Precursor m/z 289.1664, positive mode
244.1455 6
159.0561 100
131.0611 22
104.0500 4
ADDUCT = [M+H]+
CANDIDATE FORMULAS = C7H22ClFN8O (+0.7 ppm), C10H23F3N4S (-1.5 ppm), C15H20N4O2 (+1.7 ppm); 15 CHNOPSFCl formulas within 10 ppm
FORMULA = C15H20N4O2
SMILES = Cc1c(C(=O)NC(C(N)=O)C(C)(C)C)ccc2cncn12
INSTRUMENT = Bruker timsTOF Pro 2
COLLISION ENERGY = 40 eV
CCS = 176.0
